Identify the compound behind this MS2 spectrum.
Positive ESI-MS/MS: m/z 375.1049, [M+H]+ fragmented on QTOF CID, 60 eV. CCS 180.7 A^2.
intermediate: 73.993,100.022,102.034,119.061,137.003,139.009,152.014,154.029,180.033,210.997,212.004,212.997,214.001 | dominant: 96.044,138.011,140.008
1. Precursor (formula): C18H20ClN4OS+
2. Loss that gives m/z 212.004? C10H13NO
3. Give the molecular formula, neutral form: C18H19ClN4OS
4. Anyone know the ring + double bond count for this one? 11
5. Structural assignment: Cc1cc(CSc2nnc(-c3ccccc3Cl)n2C2CCCC2)on1
